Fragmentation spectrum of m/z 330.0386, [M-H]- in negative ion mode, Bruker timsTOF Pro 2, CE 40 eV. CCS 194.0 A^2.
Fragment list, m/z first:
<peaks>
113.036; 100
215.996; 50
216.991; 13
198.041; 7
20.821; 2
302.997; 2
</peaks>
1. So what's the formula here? C15H13N3O2S2
2. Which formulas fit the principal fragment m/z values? 215.996 C11H6NS2-; 113.036 C4H5N2O2-
3. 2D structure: CNC(=O)CNC(=O)c1ccc(-c2nc3ccccc3s2)s1
